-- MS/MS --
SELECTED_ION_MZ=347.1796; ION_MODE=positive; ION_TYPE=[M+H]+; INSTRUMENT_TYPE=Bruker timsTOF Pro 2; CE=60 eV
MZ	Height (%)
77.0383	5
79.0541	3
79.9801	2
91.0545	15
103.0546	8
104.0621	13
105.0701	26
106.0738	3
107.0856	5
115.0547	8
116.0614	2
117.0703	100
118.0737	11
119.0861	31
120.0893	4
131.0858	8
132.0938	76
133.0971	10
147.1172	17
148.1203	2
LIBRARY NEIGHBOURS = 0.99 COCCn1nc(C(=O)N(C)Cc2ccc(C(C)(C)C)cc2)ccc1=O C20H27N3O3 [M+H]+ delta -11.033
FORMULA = C19H26N2O2S
DIAGNOSTIC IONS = 91.0545 = benzyl/tropylium, 77.0383 = phenyl
SMILES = CC(NCc1ccc(C(C)(C)C)cc1)c1cccc(S(N)(=O)=O)c1
